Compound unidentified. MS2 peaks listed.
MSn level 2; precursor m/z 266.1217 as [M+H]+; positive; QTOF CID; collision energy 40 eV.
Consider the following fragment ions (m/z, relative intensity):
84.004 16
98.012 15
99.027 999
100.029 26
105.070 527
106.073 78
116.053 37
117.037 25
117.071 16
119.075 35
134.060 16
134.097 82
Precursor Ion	C14H20NO2S+
Formula	C14H19NO2S
Rdbe	6
Smiles	Cc1ccc(CC(=O)NCC2(O)CCSC2)cc1
